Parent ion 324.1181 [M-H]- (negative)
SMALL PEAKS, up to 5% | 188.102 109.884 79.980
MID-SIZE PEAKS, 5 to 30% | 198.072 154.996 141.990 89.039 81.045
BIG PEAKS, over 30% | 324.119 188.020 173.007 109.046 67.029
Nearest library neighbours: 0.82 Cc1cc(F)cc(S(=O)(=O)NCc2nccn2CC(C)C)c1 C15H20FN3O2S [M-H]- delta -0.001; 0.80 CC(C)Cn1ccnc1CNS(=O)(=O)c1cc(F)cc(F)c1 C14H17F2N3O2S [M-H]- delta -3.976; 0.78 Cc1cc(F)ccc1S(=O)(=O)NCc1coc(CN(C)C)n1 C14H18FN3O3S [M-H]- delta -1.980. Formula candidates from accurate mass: C18H19N3OS (+1.5 ppm), C15H20FN3O2S (-2.0 ppm), C16H24NO2PS (-3.6 ppm), C11H24N3O4PS (+8.8 ppm); 46 CHNOPSFCl formulas within 10 ppm. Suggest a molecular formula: C15H20FN3O2S. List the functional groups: sulfonamide, benzene ring, imidazole, aryl fluoride. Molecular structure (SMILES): Cc1c(F)cccc1S(=O)(=O)NCc1nccn1CC(C)C. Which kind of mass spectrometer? Bruker timsTOF Pro 2. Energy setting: 40 eV. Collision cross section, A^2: 173.2.
